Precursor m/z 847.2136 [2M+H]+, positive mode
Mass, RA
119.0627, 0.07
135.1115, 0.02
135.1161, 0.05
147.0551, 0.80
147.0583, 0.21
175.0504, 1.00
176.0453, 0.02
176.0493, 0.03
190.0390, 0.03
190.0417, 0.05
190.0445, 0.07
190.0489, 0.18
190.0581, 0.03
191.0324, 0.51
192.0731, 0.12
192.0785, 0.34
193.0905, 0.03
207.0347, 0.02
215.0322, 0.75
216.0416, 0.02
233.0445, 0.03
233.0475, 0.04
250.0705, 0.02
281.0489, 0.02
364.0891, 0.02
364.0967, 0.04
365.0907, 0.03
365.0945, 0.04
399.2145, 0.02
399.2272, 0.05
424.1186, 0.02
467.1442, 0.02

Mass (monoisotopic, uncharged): 423.1042. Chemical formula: C19H16F3N3O5. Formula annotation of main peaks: 175.0504 C9H7N2O2+, 147.0551 C8H7N2O+. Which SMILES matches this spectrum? c12ccccc1[nH]c(=O)n2CC(=O)NC(CC(=O)O)c1ccc(OC(F)(F)F)cc1. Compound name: 3-[2-(2-oxo-2,3-dihydro-1H-1,3-benzodiazol-1-yl)acetamido]-3-[4-(trifluoromethoxy)phenyl]propanoic acid. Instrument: Bruker timsTOF Pro 2. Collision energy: 60 eV. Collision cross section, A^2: 277.6.
